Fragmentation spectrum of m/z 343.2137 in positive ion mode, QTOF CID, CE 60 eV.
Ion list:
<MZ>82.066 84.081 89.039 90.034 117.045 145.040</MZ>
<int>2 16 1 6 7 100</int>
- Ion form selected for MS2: [M+H]+
- State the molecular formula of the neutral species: C19H26N4O2
- Elucidated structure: O=C(NC1CCN(C(=O)C(CC)CC)CC1)c1n[nH]c2ccccc12
- Identify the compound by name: N-[1-(2-ethylbutanoyl)piperidin-4-yl]-1H-indazole-3-carboxamide
